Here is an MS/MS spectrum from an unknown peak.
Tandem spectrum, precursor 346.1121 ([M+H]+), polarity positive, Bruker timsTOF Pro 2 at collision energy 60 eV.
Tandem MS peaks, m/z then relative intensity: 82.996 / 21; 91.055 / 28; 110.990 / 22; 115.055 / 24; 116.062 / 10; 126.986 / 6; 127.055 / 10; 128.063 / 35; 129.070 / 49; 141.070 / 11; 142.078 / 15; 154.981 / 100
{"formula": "C18H19NO4S", "smiles": "O=C(NCC1(CO)CCC1c1ccccc1)c1csc(C(=O)O)c1"}
